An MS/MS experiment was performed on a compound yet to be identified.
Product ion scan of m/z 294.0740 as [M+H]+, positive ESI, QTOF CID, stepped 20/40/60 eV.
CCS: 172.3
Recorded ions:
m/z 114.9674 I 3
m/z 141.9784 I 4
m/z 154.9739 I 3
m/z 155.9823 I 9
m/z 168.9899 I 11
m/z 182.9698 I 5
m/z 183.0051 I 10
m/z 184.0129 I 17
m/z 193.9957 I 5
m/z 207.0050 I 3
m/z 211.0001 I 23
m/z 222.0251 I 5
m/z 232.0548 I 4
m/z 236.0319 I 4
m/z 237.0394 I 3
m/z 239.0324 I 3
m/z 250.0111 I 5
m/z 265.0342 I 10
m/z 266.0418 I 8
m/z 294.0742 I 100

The [M+H]+ assignment implies a neutral mass of 294.0740 - 1.0073 = 293.0667 Da.
Accurate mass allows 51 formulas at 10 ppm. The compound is C13H15N3OS2 (+3.6 ppm, 8 rings plus double bonds).
Reading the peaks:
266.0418 C11H12N3OS2+, loss of ethylene (C2H4)
265.0342 C11H11N3OS2+, loss of C2H5
250.0111 C10H8N3OS2+, loss of C3H8
211.0001 C8H7N2OS2+, loss of C5H9N
193.9957 C8H6N2S2+, loss of C5H10NO
184.0129 C7H8N2S2+, loss of C6H8NO
183.0051 C7H7N2S2+, loss of C6H9NO
168.9899 C6H5N2S2+, loss of C7H11NO
155.9823 C5H4N2S2+, loss of C8H12NO
Matched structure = 2-(diethylamino)-N-(prop-2-yn-1-yl)thieno[2,3-d][1,3]thiazole-5-carboxamide, C13H15N3OS2, C#CCNC(=O)c1cc2sc(N(CC)CC)nc2s1
